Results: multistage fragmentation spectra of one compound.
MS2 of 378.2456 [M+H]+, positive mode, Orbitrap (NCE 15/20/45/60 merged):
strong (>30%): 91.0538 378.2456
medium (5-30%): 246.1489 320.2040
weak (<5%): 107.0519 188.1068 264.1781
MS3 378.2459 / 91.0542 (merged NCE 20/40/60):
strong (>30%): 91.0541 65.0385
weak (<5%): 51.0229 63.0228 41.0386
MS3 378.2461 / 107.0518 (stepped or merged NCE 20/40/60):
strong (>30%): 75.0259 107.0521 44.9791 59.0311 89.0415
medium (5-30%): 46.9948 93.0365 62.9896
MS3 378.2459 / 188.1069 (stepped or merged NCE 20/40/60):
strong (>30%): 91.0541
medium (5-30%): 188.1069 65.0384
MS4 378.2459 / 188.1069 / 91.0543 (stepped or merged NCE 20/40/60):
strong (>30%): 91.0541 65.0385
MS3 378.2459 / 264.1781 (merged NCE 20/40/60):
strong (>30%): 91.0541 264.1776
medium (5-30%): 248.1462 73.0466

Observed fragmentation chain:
C21H36NO3Si+, minus C14H29NO3Si gives C7H7+
C21H36NO3Si+, minus C9H22O2Si gives C12H14NO+, minus C5H7NO gives C7H7+
C21H36NO3Si+, minus C6H10O2 gives C15H26NOSi+
Elemental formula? C21H35NO3Si
2D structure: CC1(C)OC2CN(Cc3ccccc3)C(CO[Si](C)(C)C(C)(C)C)C2O1
